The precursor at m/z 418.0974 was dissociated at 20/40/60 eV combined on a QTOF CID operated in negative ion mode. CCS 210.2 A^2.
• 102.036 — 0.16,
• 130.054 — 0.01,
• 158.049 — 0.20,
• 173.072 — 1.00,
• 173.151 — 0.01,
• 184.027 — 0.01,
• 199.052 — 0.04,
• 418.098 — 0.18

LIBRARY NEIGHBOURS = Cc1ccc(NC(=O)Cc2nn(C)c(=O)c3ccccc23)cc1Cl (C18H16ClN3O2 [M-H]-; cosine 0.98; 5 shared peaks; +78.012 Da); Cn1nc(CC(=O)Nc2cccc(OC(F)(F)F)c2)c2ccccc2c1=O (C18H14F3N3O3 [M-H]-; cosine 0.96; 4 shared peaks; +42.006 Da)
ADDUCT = [M-H]-
NEUTRAL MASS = 419.1037
FORMULA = C23H18ClN3O3
FRAGMENTS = 199.052 C11H7N2O2-, 173.072 C10H9N2O-, 102.036 C7H4N-
SMILES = Cn1nc(CC(=O)Nc2ccc(Oc3ccccc3Cl)cc2)c2ccccc2c1=O
